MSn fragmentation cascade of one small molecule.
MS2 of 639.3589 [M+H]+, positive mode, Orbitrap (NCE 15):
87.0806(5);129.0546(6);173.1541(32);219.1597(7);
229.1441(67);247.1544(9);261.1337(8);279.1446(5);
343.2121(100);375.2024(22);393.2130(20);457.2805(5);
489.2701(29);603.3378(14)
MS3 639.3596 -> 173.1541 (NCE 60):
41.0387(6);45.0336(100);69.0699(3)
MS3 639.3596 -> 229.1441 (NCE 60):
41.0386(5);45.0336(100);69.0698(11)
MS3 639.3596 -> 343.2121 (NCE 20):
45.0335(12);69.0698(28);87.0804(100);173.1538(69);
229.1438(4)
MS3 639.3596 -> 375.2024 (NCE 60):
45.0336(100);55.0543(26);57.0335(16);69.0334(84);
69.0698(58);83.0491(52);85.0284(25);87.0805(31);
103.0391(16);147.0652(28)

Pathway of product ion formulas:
C30H55O14+ -(C20H34O12)-> C10H21O2+
C30H55O14+ -(C18H34O10)-> C12H21O4+
C30H55O14+ -(C12H24O8)-> C18H31O6+
C30H55O14+ -(C12H24O6)-> C18H31O8+
FORMULA: C30H54O14
CLASS: Organic acids and derivatives > Peptidomimetics > Depsipeptides
SMILES: CCC(C)C(O)C(=O)OC(C(=O)OC(C(=O)OC(C(=O)OCC(O)C(O)C(O)C(O)CO)C(C)CC)C(C)CC)C(C)CC
